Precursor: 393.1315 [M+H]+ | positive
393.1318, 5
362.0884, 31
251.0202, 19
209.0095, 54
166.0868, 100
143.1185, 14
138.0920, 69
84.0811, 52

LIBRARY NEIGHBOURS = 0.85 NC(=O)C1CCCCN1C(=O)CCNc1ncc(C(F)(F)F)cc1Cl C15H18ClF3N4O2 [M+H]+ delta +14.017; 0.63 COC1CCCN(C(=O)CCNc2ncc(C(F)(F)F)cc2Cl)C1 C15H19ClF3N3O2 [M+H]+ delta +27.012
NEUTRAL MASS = 392.1227
FORMULA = C16H20ClF3N4O2
FRAGMENTS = 362.0884 C15H16ClF3N3O2+, 251.0202 C9H7ClF3N2O+, 166.0868 C9H12NO2+, 143.1185 C7H15N2O+, 84.0811 C5H10N+
DIAGNOSTIC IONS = 84.0811 = tetrahydropyridinium (piperidine type)
SMILES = CNC(=O)C1CCCCN1C(=O)CCNc1ncc(C(F)(F)F)cc1Cl
INSTRUMENT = Bruker timsTOF Pro 2
COLLISION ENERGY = 20/40/60 eV combined
